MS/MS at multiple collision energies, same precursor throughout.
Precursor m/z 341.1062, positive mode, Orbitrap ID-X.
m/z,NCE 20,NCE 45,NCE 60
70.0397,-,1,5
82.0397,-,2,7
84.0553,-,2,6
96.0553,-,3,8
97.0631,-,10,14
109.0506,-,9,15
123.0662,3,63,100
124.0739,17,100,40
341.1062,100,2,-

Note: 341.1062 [C17H17N4O2S+] is the top peak at low CE, replaced by 123.0662 [C5H7N4+] once the energy is high.
1. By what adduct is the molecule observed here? [M+H]+
2. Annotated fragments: 124.0739 C5H8N4+, 123.0662 C5H7N4+, 109.0506 C4H5N4+, 97.0631 C4H7N3+
3. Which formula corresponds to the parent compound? C17H16N4O2S
4. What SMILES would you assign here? O=S(=O)(c1cccc(-c2ccccc2)c1)N1CCCn2ncnc21
